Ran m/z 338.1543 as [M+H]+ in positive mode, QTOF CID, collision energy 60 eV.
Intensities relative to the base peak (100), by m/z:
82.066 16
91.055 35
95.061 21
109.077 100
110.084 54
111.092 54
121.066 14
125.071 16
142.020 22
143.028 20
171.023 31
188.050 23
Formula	C16H23N3O3S
Smiles	O=S(=O)(NC(C)COc1ccc(C)cc1)c1c(C)nn(C)c1C
